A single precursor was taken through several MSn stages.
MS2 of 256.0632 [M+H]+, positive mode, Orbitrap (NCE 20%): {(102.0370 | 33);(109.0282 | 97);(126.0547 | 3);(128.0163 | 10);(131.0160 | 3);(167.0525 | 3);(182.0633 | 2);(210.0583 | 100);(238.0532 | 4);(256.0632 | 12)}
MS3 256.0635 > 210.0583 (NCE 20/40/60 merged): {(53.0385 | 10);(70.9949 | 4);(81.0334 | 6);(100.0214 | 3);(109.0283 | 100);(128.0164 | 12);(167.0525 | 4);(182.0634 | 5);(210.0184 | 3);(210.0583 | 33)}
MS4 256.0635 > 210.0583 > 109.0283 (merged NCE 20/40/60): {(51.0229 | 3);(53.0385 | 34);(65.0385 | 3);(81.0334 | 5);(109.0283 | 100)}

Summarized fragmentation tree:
C11H14NO4S+ -(CH2O2)-> C10H12NO2S+ -(C4H7NS)-> C6H5O2+
Formula: C11H13NO4S
Smiles: Cc1ccoc1C(=O)NC1(C(=O)O)CCSC1
